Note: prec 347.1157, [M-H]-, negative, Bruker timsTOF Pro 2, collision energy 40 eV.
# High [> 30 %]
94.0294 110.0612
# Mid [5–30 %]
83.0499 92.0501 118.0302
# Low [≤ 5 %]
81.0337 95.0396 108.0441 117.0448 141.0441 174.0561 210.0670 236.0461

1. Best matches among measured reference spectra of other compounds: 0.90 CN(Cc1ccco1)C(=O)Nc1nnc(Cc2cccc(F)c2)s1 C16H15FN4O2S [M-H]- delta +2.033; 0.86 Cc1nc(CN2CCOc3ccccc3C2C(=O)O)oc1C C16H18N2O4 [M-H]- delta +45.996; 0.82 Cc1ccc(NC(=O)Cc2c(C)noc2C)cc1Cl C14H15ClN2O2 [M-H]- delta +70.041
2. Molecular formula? C19H16N4O3
3. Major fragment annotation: 110.0612 C6H8NO-, 94.0294 C5H4NO-, 92.0501 C6H6N-
4. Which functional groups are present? nitrile, urea, benzene ring, pyridine, furan
5. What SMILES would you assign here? CN(Cc1ccco1)C(=O)Nc1ccc(Oc2cccc(C#N)c2)nc1
6. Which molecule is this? 1-[6-(3-cyanophenoxy)pyridin-3-yl]-3-[(furan-2-yl)methyl]-3-methylurea
